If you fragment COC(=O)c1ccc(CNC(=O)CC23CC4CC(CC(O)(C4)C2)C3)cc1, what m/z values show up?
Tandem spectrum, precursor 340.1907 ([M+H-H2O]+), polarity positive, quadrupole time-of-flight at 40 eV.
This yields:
| m/z | rel. int. | ion |
|---|---|---|
| 252.1024 | 2 |  |
| 149.1332 | 5 | C11H17+ |
| 149.0602 | 100 | C9H9O2+ |
| 147.1171 | 3 | C11H15+ |
| 133.1017 | 26 | C10H13+ |
| 131.0866 | 3 | C10H11+ |
| 121.0653 | 42 | C8H9O+ |
| 107.0856 | 7 | C8H11+ |
| 105.0702 | 16 | C8H9+ |
| 93.0702 | 25 | C7H9+ |
| 91.0545 | 15 | C7H7+ |
| 81.0699 | 2 | C6H9+ |
| 79.0543 | 2 | C6H7+ |
| 77.0388 | 8 | C6H5+ |
CCS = 190.3
